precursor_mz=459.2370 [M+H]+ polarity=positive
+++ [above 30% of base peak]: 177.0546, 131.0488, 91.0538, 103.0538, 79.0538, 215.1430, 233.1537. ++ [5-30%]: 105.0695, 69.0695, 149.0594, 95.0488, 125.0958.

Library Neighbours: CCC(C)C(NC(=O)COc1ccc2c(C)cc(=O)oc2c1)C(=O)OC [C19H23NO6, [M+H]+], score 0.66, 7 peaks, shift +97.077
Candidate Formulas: C20H41ClFN2O2PS (-0.4 ppm), C23H26N10O (+1.3 ppm), C26H34O7 (-1.6 ppm); 77 CHNOPSFCl formulas within 5 ppm
Formula: C26H34O7
Smiles: C1CC(OC(=O)C=CC=CC=CC=CC(=O)O)C(OC)C(C2(C)OC2CC=C(C)C)C12CO2
Name: fumagillin
Reported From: Aspergillus fumigatus, Aspergillus terreus
Instrument: Orbitrap ID-X
Collision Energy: merged NCE 15/20/60
